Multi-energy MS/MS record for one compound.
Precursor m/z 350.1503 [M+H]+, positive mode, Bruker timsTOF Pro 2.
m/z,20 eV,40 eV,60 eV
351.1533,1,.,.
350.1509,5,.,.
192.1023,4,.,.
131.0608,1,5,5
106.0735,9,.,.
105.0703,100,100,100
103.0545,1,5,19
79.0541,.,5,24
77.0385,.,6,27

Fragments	105.0703 C8H9+; 103.0545 C8H7+; 79.0541 C6H7+; 77.0385 C6H5+
Formula	C20H19N3O3
Smiles	COC(=O)CN(Cc1ccccc1C)C(=O)c1cnc2ccccc2n1
Name	methyl 2-{N-[(2-methylphenyl)methyl]-1-(quinoxalin-2-yl)formamido}acetate
